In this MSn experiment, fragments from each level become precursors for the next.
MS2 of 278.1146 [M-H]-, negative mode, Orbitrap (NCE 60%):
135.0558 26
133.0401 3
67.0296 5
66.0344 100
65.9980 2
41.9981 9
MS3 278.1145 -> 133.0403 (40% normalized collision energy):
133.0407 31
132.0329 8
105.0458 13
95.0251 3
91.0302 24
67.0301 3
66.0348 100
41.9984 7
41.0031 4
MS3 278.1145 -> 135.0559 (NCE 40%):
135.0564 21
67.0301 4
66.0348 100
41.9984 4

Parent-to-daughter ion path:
C13H16N3O4- -(C6H11NO3)-> C7H5N2O-
C13H16N3O4- -(C6H9NO3)-> C7H7N2O-
{"formula": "C13H17N3O4", "smiles": "O=C(NCC1COCCO1)c1cc(=O)[nH]c(C2CC2)n1"}
